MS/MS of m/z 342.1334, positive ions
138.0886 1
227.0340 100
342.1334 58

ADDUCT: [M+Na]+
FORMULA: C15H18FN5O2
FRAGMENTS: 227.0340 C9H5FN4NaO+
SMILES: CC1COCCCN1C(=O)Nc1ccn(-c2ncccc2F)n1
INSTRUMENT: Orbitrap ID-X
COLLISION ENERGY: stepped or merged NCE 20/30/60
